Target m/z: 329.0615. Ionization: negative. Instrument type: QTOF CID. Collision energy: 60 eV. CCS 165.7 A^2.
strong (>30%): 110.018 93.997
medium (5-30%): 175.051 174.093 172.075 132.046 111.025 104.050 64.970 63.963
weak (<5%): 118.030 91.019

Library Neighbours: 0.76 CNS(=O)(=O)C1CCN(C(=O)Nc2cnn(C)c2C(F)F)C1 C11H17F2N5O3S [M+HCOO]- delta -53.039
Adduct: [M-H]-
Formula: C13H15FN2O5S
Fragments: 174.093 C11H12NO-; 172.075 C11H10NO-; 93.997 CH4NO2S-; 64.970 HO2S-; 63.963 O2S-
Smiles: CNS(=O)(=O)c1cc(C(=O)N2CCC(C(=O)O)C2)ccc1F
